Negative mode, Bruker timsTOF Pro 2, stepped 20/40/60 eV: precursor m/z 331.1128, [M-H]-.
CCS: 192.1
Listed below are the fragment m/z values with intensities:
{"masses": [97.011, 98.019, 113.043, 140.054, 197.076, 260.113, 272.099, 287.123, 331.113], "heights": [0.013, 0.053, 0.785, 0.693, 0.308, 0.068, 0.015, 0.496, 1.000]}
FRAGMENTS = 287.123 C16H19N2OS-, 197.076 C9H13N2OS-, 140.054 C7H10NS-
FORMULA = C17H20N2O3S
RDBE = 9
SMILES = c1(C(=O)N(C)Cc2ccc(C(=O)O)cc2)scnc1C(C)(C)C
